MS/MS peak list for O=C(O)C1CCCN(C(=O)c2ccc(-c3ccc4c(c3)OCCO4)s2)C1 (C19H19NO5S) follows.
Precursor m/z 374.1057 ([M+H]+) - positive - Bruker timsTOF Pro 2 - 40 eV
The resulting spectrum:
[173.0602,11]
[217.0325,11]
[245.0274,100]
Ion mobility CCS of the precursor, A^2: 190.0
